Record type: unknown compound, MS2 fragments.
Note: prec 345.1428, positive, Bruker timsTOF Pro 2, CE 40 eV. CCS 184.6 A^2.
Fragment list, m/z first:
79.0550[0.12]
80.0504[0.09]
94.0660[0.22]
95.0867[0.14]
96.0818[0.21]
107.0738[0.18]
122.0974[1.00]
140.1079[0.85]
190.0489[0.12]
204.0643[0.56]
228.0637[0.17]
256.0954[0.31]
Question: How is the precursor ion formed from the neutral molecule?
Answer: [M+H]+
Question: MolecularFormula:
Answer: C16H19F3N2O3
Question: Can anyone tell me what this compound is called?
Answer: 2-{7-hydroxy-5-azaspiro[2.4]heptan-5-yl}-N-[4-(trifluoromethoxy)phenyl]propanamide
Question: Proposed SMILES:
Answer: CC(C(=O)Nc1ccc(OC(F)(F)F)cc1)N1CC(O)C2(CC2)C1
